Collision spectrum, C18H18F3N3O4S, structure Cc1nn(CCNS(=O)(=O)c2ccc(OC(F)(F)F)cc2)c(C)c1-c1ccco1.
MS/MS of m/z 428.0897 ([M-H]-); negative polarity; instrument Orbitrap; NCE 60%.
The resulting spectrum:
239.994 | 2
161.071 | 100 C9H9N2O-
159.056 | 8 C9H7N2O-
146.048 | 8 C8H6N2O-
143.061 | 6 C9H7N2-
133.076 | 38 C8H9N2-
131.061 | 9 C8H7N2-
117.045 | 3 C7H5N2-
115.055 | 2
84.990 | 3 CF3O-
